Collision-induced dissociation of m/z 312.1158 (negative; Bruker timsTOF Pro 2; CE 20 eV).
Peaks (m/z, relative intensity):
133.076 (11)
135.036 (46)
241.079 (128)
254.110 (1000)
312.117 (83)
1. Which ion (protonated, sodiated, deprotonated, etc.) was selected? [M-H]-
2. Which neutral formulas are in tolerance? C17H16FN3O2 (+1.3 ppm), C10H13F2N9O (+6.3 ppm), C10H21FN3O5P (+8.9 ppm); 35 CHNOPSFCl formulas within 10 ppm
3. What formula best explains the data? C17H16FN3O2
4. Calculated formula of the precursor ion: C17H15FN3O2-
5. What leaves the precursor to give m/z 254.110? C2H2O2
6. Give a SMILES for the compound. CNC(=O)COc1cccc(CNc2ccc(F)cc2C#N)c1
